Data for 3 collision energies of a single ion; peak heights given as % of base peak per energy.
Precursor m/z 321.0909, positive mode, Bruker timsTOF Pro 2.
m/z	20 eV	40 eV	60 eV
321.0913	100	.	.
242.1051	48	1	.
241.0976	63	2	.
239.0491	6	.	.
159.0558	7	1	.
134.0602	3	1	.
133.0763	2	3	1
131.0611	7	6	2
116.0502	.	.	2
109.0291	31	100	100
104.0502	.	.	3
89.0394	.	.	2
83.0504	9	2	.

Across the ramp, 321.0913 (C15H17N2O4S+) is the base peak at the low end and 109.0291 (C6H5O2+) at the high end.
{"adduct": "[M+H]+", "fragments": "242.1051 C14H14N2O2+, 241.0976 C14H13N2O2+, 109.0291 C6H5O2+", "formula": "C15H16N2O4S", "smiles": "c1cc(NC(=O)c2ccoc2C)c2c(c1)N(S(C)(=O)=O)CC2"}
